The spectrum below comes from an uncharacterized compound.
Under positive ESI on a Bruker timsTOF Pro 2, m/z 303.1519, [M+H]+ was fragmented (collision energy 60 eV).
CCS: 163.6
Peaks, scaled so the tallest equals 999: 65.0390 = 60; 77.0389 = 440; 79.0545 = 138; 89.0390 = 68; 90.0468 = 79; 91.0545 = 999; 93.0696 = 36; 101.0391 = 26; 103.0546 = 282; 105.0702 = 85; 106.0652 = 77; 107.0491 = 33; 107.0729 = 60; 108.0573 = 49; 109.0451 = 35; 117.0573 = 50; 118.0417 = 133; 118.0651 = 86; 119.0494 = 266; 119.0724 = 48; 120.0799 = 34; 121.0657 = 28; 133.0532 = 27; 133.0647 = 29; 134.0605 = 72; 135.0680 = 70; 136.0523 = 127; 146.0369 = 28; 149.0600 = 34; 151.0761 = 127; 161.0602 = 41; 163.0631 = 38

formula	C14H20F2N2O3
smiles	CCCNC(=O)NCCc1ccc(OC)c(OC(F)F)c1
